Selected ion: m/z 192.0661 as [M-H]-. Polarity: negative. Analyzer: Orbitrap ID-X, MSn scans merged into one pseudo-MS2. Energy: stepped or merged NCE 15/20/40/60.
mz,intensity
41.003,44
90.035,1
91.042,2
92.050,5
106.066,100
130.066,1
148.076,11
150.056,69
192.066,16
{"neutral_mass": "193.0739", "formula": "C10H11NO3", "fragments": "150.056 C8H8NO2-; 148.076 C9H10NO-; 106.066 C7H8N-; 92.050 C6H6N-; 41.003 C2HO-", "smiles": "CC(=O)N(C)c1ccccc1C(=O)O"}
